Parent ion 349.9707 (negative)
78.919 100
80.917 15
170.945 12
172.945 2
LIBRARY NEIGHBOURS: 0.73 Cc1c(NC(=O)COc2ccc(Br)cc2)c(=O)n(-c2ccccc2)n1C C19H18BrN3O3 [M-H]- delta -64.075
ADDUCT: [M-H]-
NEUTRAL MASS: 350.9776
FORMULA: C11H14BrNO5S
PRECURSOR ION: C11H13BrNO5S-
DIAGNOSTIC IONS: 78.919 = bromide
RDBE: 5
SMILES: CCOc1ccc(S(=O)(=O)N(C)CC(=O)O)cc1Br
INSTRUMENT: Bruker timsTOF Pro 2
COLLISION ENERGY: 60 eV
CCS: 169.3
